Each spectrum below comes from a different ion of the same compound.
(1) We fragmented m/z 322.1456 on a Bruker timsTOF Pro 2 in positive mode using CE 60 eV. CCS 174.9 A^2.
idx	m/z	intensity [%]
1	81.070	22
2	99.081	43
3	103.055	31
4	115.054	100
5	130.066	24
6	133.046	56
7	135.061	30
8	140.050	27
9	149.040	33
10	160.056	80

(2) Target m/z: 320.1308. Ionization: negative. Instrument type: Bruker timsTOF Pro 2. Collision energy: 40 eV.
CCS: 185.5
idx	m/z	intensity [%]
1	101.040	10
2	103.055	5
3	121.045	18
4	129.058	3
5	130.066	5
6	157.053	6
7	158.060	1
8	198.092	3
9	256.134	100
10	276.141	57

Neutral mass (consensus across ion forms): 321.1383 from 322.1456 as [M+H]+; 321.1381 from 320.1308 as [M-H]-
1. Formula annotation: C17H20FNO4
2. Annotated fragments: from the [M+H]+ precursor, 160.056 C10H7FN+, 149.040 C9H6FO+, 133.046 C9H6F+, 115.054 C9H7+, 99.081 C6H11O+
3. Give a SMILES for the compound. C1(C)(C(=O)N2CCc3cc(F)c(C(=O)O)cc3C2)CCCOC1
4. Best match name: 6-fluoro-2-(3-methyloxane-3-carbonyl)-1,2,3,4-tetrahydroisoquinoline-7-carboxylic acid
